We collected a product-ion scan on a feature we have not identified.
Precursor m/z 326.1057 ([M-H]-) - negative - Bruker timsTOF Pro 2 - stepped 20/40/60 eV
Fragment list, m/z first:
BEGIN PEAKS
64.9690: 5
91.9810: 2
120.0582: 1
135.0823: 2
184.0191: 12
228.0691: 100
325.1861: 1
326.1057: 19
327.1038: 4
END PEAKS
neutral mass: 327.1140
precursor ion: C15H20NO5S-
fragments: 228.0691 C10H14NO3S-, 64.9690 HO2S-
formula: C15H21NO5S
rdbe: 6
groups: carboxylic acid; methoxy; sulfonamide; benzene ring
smiles: COc1cc(C)c(S(=O)(=O)N(C)C2CC(C(=O)O)C2)c(C)c1
name: (1s,3s)-3-(N-methyl-4-methoxy-2,6-dimethylbenzenesulfonamido)cyclobutane-1-carboxylic acid
